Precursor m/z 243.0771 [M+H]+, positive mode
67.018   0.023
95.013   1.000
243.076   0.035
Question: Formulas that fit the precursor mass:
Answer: C5H12ClFN6O2 (+1.6 ppm), C13H10N2O3 (+2.8 ppm), C9H14F3O2P (+6.1 ppm), C7H11N6O2P (+7.1 ppm); 22 CHNOPSFCl formulas within 10 ppm
Question: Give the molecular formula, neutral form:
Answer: C13H10N2O3
Question: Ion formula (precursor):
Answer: C13H11N2O3+
Question: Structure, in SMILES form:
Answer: COc1cccc(-c2noc(-c3ccoc3)n2)c1
Question: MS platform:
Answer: Bruker timsTOF Pro 2
Question: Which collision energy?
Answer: stepped 20/40/60 eV
Question: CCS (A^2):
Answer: 151.8
